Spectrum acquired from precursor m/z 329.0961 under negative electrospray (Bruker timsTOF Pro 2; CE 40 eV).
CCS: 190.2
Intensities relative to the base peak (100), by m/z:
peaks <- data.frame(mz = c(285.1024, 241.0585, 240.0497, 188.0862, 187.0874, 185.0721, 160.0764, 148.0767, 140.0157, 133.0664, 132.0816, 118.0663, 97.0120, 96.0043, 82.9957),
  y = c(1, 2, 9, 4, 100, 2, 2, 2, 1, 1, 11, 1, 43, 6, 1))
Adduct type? [M-H]-. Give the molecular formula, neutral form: C17H18N2O3S. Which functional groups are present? carboxylic acid; lactam; tertiary amine; benzene ring; piperazine; thiophene. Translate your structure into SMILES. Cc1cccc(C2C(=O)NCCN2Cc2csc(C(=O)O)c2)c1. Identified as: 4-{[2-(3-methylphenyl)-3-oxopiperazin-1-yl]methyl}thiophene-2-carboxylic acid.
